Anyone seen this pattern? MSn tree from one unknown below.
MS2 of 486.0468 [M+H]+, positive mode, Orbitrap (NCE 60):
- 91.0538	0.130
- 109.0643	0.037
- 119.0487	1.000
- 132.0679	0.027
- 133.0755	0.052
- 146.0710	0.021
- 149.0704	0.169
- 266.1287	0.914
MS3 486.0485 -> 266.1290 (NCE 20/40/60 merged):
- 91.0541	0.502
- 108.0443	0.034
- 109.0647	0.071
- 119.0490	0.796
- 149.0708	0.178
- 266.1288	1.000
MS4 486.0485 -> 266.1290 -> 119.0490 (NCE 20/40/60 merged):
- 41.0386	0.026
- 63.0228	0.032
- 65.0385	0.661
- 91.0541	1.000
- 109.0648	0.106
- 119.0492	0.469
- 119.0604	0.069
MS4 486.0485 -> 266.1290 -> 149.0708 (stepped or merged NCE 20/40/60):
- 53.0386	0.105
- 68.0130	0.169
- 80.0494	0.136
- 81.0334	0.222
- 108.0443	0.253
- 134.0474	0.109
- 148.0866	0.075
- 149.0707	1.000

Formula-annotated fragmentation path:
C22H21BrN3O3S+ -(C6H5BrO2S)-> C16H16N3O+ -(C8H9N3)-> C8H7O+
1. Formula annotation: C22H20BrN3O3S
2. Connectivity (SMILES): CC(=NNS(=O)(=O)c1ccc(Br)cc1)c1ccc(NC(=O)c2ccccc2C)cc1
